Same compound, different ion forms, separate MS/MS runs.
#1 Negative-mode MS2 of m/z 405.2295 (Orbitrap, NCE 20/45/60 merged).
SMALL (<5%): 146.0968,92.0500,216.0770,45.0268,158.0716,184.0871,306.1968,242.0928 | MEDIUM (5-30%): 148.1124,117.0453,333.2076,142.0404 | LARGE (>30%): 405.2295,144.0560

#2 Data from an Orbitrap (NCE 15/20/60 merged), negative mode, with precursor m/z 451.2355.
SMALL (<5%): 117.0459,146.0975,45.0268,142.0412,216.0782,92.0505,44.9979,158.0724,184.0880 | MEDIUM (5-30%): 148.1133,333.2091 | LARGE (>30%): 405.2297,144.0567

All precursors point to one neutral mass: 406.2368 from 405.2295 as [M-H]-, 406.2373 from 451.2355 as [M+HCOO]-.
formula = C24H30N4O2
fragments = from the [M+HCOO]- precursor, 405.2297 C24H29N4O2-, 333.2091 C21H25N4-, 148.1133 C10H14N-, 146.0975 C10H12N-, 144.0567 C8H6N3-
name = ethyl 4-({3-[butyl(phenyl)amino]propyl}amino)quinazoline-2-carboxylate
smiles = C(CNc1nc(C(=O)OCC)nc2ccccc12)CN(CCCC)c1ccccc1
